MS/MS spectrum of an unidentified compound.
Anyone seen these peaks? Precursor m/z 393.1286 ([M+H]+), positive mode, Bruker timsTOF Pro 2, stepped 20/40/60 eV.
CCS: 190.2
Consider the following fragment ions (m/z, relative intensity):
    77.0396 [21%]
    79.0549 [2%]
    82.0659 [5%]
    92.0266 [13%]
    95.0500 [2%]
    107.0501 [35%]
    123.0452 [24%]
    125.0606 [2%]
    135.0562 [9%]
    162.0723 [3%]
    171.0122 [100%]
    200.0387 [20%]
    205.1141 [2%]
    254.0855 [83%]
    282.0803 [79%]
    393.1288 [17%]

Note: [M+H]+ assumed; M = 393.1286 - 1.0073 = 392.1213 Da.
Formula: C19H21FN2O4S, +1.8 ppm, RDBE 10 (one of 160 candidates at 10 ppm).
Diagnostic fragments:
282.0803 C13H16NO4S+, loss of C6H6FN
82.0659 C5H8N+, loss of C14H14FNO4S
Rough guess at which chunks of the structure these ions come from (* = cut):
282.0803 *C(=O)C1CCN(S(=O)(=O)c2ccc(OC)cc2)CC1
82.0659 *C1CCN(*)CC1
Note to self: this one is COc1ccc(S(=O)(=O)N2CCC(C(=O)Nc3ccc(F)cc3)CC2)cc1, C19H21FN2O4S.
